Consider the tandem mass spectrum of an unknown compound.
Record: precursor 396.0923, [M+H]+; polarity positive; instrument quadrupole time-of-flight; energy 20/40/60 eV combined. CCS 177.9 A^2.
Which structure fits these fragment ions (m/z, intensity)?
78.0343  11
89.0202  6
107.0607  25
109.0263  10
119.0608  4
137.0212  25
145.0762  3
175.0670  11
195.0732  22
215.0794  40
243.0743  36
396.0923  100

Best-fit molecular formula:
C16H12F3N5O4
State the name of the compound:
2-{3-[3-(5-nitrofuran-2-yl)-1,2,4-oxadiazol-5-yl]-3-(trifluoromethyl)pyrrolidin-1-yl}pyridine
Give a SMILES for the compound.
O=[N+]([O-])c1ccc(-c2noc(C3(C(F)(F)F)CCN(c4ccccn4)C3)n2)o1
